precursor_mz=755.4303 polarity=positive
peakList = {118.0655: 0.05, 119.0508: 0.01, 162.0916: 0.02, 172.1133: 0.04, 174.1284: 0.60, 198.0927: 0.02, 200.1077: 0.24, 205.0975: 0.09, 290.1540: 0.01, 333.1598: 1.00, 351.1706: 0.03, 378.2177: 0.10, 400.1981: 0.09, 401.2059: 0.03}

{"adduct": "[2M+H]+", "formula": "C23H27N3O2", "fragments": "378.2177 C23H28N3O2+; 333.1598 C21H21N2O2+; 205.0975 C11H13N2O2+; 200.1077 C13H14NO+; 174.1284 C12H16N+", "groups": "amide; benzene ring; indole", "smiles": "CCNC(=O)c1cccc(CNC(=O)c2cn(CC(C)C)c3ccccc23)c1", "name": "N-{[3-(ethylcarbamoyl)phenyl]methyl}-1-(2-methylpropyl)-1H-indole-3-carboxamide", "instrument": "Bruker timsTOF Pro 2", "collision_energy": "60 eV", "ccs": "273.6"}
